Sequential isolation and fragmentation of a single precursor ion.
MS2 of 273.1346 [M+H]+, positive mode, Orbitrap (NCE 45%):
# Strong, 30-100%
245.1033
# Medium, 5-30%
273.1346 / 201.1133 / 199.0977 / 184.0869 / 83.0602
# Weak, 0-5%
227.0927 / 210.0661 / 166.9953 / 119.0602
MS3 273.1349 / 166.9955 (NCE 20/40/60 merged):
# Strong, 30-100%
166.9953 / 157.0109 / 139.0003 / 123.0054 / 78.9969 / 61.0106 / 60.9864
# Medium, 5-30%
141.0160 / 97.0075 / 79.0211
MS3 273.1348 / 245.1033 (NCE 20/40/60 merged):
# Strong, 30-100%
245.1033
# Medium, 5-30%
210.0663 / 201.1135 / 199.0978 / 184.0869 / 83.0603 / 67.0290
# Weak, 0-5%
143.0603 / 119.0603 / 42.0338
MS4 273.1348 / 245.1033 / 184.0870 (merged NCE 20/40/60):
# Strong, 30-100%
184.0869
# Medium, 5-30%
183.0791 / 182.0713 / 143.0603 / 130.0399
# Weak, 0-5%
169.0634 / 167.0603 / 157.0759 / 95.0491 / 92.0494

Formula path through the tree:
C14H17N4O2+, minus C2H4 gives C12H13N4O2+, minus CH3NO2 gives C11H10N3+
1. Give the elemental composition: C14H16N4O2
2. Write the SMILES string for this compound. CCOC(=O)c1ccc(Nc2nc(C)cc(N)n2)cc1
